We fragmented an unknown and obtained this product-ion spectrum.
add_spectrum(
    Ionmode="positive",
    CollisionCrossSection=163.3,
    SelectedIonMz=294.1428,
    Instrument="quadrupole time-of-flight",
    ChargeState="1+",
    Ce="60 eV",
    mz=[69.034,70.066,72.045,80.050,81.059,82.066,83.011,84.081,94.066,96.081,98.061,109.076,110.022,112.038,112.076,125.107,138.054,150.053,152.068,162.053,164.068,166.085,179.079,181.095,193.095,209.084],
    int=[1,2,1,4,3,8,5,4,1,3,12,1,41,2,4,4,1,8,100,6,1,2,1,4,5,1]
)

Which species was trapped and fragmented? [M+H]+. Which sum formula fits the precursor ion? C12H19F3N3O2+. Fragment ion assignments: 152.068 C6H9F3N+; 110.022 C3H3F3N+; 98.061 C5H8NO+. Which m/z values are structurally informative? 84.081 = tetrahydropyridinium (piperidine type). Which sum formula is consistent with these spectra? C12H18F3N3O2. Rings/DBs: 4. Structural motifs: lactam, tertiary amine, trifluoromethyl. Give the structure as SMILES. O=C1CCN(C2CCCN(CC(F)(F)F)C2=O)CCN1. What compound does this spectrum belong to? 1-[2-oxo-1-(2,2,2-trifluoroethyl)piperidin-3-yl]-1,4-diazepan-5-one.
